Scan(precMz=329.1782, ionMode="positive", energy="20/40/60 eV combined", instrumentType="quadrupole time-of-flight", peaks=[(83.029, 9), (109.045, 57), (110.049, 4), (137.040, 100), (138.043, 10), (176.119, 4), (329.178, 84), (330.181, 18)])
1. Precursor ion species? [M+H]+
2. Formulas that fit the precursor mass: C18H21FN4O (+3.0 ppm), C12H23F3N4O3 (-4.0 ppm), C15H31ClFO2P (-7.6 ppm); 38 CHNOPSFCl formulas within 10 ppm
3. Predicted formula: C18H21FN4O
4. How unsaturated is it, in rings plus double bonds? 10
5. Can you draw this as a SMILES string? C1CC1n1cnnc1C1CCCN(C(=O)c2ccc(F)c(C)c2)C1
